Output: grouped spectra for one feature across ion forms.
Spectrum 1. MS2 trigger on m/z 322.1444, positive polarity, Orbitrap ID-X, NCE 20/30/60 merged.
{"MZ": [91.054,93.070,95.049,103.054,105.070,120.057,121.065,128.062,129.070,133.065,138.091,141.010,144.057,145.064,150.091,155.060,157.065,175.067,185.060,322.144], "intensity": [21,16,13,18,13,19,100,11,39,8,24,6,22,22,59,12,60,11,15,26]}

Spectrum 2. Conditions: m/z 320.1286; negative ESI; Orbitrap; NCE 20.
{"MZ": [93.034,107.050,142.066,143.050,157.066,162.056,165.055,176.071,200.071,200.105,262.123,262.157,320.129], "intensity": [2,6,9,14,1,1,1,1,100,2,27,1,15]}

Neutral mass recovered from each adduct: 321.1371 from 322.1444 as [M+H]+; 321.1359 from 320.1286 as [M-H]-.
formula	C20H19NO3
fragments	from the [M+H]+ precursor, 157.065 C11H9O+; 150.091 C9H12NO+; 138.091 C8H12NO+; 129.070 C10H9+; 121.065 C8H9O+
smiles	O=C(COc1ccc2ccccc2c1)NCCc1cccc(O)c1
